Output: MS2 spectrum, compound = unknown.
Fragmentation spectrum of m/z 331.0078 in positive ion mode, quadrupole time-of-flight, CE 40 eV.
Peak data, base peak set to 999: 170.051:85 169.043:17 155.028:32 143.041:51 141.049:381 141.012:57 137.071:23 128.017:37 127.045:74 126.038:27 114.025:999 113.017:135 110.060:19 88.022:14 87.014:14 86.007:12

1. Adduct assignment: [M+H]+
2. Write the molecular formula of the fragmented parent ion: C13H13Cl2N2O2S+
3. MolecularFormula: C13H12Cl2N2O2S
4. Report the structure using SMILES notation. Cc1ncsc1NC(=O)C(C)Oc1ccc(Cl)cc1Cl
